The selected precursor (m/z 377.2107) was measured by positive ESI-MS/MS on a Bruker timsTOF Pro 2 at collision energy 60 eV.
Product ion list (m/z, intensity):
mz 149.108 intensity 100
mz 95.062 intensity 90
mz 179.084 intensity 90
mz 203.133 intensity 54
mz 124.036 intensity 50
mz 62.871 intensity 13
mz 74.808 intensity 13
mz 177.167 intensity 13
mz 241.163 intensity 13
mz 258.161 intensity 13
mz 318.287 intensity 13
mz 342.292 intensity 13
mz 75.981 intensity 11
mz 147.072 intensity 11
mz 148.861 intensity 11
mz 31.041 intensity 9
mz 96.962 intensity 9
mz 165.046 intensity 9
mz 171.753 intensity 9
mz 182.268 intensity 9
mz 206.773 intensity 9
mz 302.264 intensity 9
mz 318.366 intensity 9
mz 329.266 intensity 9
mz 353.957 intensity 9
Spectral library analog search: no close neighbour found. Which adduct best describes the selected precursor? [M+H]+. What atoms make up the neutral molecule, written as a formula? C18H25FN6O2. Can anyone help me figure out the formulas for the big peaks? 149.108 C9H13N2+; 31.041 CH5N+. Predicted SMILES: Cc1noc(C)c1C(=O)N(C)CC1CC(F)CN1c1ccnc(N(C)C)n1.
